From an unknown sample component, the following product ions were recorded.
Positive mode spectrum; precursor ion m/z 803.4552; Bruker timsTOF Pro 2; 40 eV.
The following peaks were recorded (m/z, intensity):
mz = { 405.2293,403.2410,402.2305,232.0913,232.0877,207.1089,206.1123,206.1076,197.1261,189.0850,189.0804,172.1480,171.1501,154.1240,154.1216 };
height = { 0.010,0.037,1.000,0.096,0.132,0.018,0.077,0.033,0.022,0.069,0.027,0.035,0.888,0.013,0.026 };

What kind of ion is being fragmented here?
[2M+H]+
What's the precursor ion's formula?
C42H57F2N10O4+
Propose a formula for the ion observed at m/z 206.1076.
C11H13FN3+
Based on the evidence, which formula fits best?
C21H28FN5O2
Index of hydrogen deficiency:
10
Candidate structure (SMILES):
Cn1ccnc1C(NC(=O)NCCCN1CCCCCC1=O)c1cccc(F)c1
